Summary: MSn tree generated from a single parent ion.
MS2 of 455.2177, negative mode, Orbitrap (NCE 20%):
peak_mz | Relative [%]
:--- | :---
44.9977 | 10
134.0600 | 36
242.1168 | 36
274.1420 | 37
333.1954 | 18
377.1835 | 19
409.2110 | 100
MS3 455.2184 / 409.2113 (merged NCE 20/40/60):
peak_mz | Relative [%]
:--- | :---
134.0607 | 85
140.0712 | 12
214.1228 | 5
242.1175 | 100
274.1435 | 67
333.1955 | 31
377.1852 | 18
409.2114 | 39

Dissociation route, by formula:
C25H31N2O6-, minus CH2O2 gives C24H29N2O4-
1. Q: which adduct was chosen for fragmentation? [M+HCOO]-
2. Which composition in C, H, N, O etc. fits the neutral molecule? C24H30N2O4
3. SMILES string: COC(=O)C(CC(C)C)NC(=O)C(Cc1ccccc1)NC(=O)c1ccc(C)cc1
